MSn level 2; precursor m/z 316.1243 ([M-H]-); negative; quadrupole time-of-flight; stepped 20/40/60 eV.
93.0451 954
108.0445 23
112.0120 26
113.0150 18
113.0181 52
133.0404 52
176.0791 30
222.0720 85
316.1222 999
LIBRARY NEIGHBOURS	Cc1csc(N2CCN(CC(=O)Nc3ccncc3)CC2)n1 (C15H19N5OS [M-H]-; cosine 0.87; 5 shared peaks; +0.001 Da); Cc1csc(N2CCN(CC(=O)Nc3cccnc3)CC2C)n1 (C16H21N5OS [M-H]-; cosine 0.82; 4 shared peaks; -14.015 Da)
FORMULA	C15H19N5OS
PRECURSOR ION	C15H18N5OS-
FRAGMENTS	222.0720 C10H12N3OS-, 133.0404 C7H5N2O-, 113.0181 C4H5N2S-, 93.0451 C5H5N2-
SMILES	c1(C)csc(N2CCN(CC(=O)Nc3cccnc3)CC2)n1
